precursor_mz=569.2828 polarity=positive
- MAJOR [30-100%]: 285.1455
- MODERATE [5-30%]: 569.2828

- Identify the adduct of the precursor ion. [2M+H]+
- Anyone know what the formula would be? C13H20N2O5
- Which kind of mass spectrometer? Bruker timsTOF Pro 2
- CE: 20 eV
- Collision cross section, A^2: 217.6
